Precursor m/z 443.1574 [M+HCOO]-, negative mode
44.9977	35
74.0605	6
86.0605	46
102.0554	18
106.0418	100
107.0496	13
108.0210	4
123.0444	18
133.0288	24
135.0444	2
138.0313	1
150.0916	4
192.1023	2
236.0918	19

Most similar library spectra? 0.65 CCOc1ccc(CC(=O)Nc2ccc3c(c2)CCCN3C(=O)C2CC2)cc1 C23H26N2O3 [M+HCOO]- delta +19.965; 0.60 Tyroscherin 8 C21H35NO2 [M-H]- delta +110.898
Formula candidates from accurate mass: C20H22N4O5 (+0.4 ppm), C12H23F5N4O5 (+0.8 ppm), C13H22N10O3S (-1.3 ppm), C14H23N8O4P (+3.0 ppm), C21H29ClFO2P (+3.6 ppm); 61 CHNOPSFCl formulas within 5 ppm
Elemental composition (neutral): C20H22N4O5
Deduce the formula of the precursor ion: C21H23N4O7-
Assign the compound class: Phenylpropanoids and polyketides / Depsides and depsidones
Deduced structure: CN(C)C(=O)COC(=O)Cc1ccc(OC(=O)c2ccc(N=C(N)N)cc2)cc1
Proposed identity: Camostat Mesilate
MS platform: Orbitrap ID-X
Energy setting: NCE 60%
